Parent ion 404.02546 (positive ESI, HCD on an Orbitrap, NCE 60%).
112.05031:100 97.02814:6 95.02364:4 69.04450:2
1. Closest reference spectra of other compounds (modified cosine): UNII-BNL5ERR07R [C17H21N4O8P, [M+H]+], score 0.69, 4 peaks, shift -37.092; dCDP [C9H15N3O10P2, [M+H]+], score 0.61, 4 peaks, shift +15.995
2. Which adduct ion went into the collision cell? [M+H]+
3. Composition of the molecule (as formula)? C9H15N3O11P2
4. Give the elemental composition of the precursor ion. C9H16N3O11P2+
5. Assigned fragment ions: 112.05031 C4H6N3O+, 97.02814 C5H5O2+, 95.02364 C4H3N2O+
6. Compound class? Pyrimidine ribonucleotides
7. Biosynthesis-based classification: Carbohydrates / Nucleosides
8. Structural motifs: alcohol, phosphate, pyrimidine
9. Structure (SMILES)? O1C(COP(=O)(O)OP(=O)(O)O)C(O)C(O)C1n1ccc(N)nc1=O
10. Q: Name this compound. Cytidine 5'-diphosphate
11. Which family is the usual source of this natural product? Hominidae
